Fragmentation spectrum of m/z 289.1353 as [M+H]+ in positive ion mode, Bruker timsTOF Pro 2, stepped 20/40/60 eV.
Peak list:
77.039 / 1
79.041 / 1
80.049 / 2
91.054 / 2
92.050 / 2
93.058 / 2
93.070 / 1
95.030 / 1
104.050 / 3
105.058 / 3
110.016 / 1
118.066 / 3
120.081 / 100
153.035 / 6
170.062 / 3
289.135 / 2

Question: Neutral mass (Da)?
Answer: 288.1274
Question: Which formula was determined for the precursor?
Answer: C16H18FN2O2+
Question: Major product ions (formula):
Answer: 153.035 C8H6FO2+; 120.081 C8H10N+; 105.058 C7H7N+
Question: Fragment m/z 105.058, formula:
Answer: C7H7N+
Question: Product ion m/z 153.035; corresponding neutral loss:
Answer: C8H12N2
Question: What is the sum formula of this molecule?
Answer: C16H17FN2O2
Question: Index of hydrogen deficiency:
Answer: 9
Question: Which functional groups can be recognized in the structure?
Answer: amide; methoxy; benzene ring; pyridine; aryl fluoride
Question: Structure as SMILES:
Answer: c1(F)ccc(OC)c(C(=O)NCC(C)c2ccncc2)c1
